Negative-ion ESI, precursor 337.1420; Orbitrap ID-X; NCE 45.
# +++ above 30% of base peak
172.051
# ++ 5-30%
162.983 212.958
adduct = [M-H]-
formula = C17H18N6O2
smiles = Cc1nc2ccc(NC(=O)c3cc(N4CCOCC4)ncn3)cc2[nH]1
